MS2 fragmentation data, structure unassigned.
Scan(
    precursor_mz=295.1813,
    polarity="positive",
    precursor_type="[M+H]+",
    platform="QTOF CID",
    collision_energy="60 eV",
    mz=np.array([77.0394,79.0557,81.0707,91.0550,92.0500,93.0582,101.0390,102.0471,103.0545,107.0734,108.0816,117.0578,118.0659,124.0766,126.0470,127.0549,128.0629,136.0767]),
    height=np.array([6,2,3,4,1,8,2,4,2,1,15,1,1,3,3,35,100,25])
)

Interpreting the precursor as [M+H]+ gives M = 295.1813 - 1.0073, i.e. 294.1740 Da.
Within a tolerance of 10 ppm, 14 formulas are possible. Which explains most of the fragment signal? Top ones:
C16H23FN2O2 -1.1 ppm, 82%
C19H22N2O +2.8 ppm, 99%
C9H20F2N8O +4.1 ppm, 80%
C12H19FN8 +8.0 ppm, 86%
C16H26N2OS -8.7 ppm, 81%
Flag: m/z 136.0767 has no C12H19FN8-derived formula; C19H22N2O gives C8H10NO+.
Best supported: C19H22N2O, mass error +2.8 ppm, RDBE 10.
The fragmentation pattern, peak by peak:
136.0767 C8H10NO+, loss of C11H13N
128.0629 C10H8+, loss of C9H15N2O
127.0549 C10H7+, loss of C9H16N2O
108.0816 C7H10N+, loss of C12H13NO
93.0582 C6H7N+, loss of C13H16NO
Hit: [(4-methoxy-3,5-dimethylpyridin-2-yl)methyl](1-phenylbut-3-yn-1-yl)amine, C19H22N2O, C#CCC(NCc1ncc(C)c(OC)c1C)c1ccccc1
